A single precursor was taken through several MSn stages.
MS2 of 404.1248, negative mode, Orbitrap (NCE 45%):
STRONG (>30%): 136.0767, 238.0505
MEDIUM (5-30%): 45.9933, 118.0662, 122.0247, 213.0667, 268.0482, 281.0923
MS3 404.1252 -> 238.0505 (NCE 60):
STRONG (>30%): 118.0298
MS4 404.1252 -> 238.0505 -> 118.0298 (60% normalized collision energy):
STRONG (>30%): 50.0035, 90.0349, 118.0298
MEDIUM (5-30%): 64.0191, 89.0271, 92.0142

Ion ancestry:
C22H18N3O5- -(C8H10N2O2)-> C14H8NO3- -(C7H4O2)-> C7H4NO-
Question: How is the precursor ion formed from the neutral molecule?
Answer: [M-H]-
Question: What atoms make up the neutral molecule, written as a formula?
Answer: C22H19N3O5
Question: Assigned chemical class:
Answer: Benzene and substituted derivatives / Anilides
Question: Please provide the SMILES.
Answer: O=C(Nc1ccccc1C(=O)Nc1ccc(CCO)cc1)c1ccc([N+](=O)[O-])cc1
